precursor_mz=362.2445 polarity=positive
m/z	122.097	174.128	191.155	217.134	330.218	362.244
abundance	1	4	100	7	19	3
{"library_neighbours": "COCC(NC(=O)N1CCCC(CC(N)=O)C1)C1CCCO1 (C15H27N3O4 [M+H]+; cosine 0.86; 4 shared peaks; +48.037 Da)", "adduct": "[M+H]+", "formula": "C20H31N3O3", "smiles": "CCC1CN(C)c2ccccc2CN1C(=O)NCC1(OC)CCOCC1", "instrument": "Bruker timsTOF Pro 2", "collision_energy": "20 eV", "ccs": "181.3"}
